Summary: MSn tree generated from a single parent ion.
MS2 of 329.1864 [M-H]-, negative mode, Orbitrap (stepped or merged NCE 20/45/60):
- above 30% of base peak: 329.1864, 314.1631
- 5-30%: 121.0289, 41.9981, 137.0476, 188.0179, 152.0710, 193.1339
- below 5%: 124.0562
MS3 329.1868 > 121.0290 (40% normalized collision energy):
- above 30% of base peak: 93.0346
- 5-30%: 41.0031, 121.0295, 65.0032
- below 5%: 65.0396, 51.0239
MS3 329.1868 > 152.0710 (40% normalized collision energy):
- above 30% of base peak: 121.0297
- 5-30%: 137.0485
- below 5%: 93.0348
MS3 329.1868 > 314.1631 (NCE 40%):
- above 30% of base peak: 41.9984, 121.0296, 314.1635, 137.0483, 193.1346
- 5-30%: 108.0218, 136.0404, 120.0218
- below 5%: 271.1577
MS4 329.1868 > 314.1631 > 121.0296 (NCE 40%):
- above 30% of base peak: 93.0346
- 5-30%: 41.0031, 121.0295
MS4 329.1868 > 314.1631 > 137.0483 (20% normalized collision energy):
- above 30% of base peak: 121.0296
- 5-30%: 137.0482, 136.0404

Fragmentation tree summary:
C19H25N2O3- -(C12H20N2O)-> C7H5O2-
C19H25N2O3- -(C11H15NO)-> C8H10NO2-
C19H25N2O3- -(CH3)-> C18H22N2O3- -(C11H17N2O)-> C7H5O2-
C19H25N2O3- -(CH3)-> C18H22N2O3- -(C11H15NO)-> C7H7NO2-
Formula	C19H26N2O3
Smiles	COc1ccc(CNC(=O)NC23CC4CC(CC(C4)C2)C3)cc1O
